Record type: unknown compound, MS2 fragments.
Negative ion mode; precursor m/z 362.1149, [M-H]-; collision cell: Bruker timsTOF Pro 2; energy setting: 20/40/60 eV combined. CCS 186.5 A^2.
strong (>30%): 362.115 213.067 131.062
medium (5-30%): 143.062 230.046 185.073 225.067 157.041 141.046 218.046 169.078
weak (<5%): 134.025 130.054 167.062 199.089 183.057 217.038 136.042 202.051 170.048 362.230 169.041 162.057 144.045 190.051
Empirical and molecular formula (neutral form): C20H17N3O4. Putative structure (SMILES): O=C(Nc1cccc2[nH]ccc12)C1CC(=O)N(c2ccc3c(c2)OCO3)C1.
